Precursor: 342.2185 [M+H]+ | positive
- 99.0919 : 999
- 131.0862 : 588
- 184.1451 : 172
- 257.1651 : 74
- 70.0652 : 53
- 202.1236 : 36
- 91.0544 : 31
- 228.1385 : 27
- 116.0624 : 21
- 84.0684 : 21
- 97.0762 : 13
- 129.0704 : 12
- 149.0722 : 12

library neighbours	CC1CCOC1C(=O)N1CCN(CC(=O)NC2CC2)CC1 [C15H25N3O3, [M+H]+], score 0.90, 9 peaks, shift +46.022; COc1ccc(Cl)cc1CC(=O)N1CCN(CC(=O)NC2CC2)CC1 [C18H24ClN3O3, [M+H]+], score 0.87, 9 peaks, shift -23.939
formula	C20H27N3O2
fragments	184.1451 C9H18N3O+, 131.0862 C10H11+, 99.0919 C5H11N2+
name	N-cyclopropyl-2-{4-[2-(2,3-dihydro-1H-inden-5-yl)acetyl]piperazin-1-yl}acetamide
smiles	O=C(CN1CCN(C(=O)Cc2ccc3c(c2)CCC3)CC1)NC1CC1
instrument	Bruker timsTOF Pro 2
collision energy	40 eV
ccs	189.2
